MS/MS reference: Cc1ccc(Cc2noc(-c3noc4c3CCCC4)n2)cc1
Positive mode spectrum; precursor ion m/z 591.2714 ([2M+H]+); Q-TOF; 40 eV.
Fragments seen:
| m/z | rel. int. | ion |
|---|---|---|
| 105.0698 | 36 | C8H9+ |
| 173.0734 | 13 |  |
| 223.1245 | 4 |  |
| 241.1332 | 6 |  |
| 251.1180 | 14 |  |
| 296.1401 | 100 | C17H18N3O2+ |
